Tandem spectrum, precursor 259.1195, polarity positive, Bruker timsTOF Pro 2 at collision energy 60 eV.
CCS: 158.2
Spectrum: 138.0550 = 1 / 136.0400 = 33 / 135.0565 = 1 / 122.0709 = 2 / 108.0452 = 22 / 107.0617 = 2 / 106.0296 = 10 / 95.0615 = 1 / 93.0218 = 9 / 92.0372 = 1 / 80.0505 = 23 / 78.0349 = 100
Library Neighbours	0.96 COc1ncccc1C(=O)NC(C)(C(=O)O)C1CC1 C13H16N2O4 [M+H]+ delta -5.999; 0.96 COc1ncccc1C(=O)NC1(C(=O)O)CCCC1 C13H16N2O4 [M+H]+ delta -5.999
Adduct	[M+H]+
Formula	C13H14N4O2
Fragments	136.0400 C7H6NO2+; 108.0452 C6H6NO+; 106.0296 C6H4NO+; 80.0505 C5H6N+; 78.0349 C5H4N+
Smiles	COc1ncccc1C(=O)N1CCc2[nH]ncc2C1
